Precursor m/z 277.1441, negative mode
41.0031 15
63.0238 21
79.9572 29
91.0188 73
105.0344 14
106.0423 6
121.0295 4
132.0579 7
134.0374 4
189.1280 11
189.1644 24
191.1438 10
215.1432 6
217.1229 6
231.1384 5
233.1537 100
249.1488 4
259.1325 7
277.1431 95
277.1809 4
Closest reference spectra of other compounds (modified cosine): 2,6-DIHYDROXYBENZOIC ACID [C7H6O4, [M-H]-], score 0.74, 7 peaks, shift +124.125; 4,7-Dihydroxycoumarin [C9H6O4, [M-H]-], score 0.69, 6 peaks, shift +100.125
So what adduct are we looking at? [M-H]-
MONOISOTOPIC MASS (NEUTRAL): 278.1518
Formula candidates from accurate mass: C11H23ClN4O2 (+1.5 ppm), C16H22O4 (-1.6 ppm), C7H16F2N10 (-4.9 ppm); 8 CHNOPSFCl formulas within 5 ppm
State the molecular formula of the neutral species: C16H22O4
What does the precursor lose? H2O (water) to 259.1325, CO2 (carbon dioxide) to 233.1537, CH2O2 (formic acid (or H2O + CO)) to 231.1384
State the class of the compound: Phenylpropanoids and polyketides / Macrolides and analogues
Enter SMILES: CC1CCCCCCCc2cc(O)cc(O)c2C(=O)O1
Compound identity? de-O-methyllasiodiplodin
MS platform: Orbitrap ID-X
CE: NCE 45%
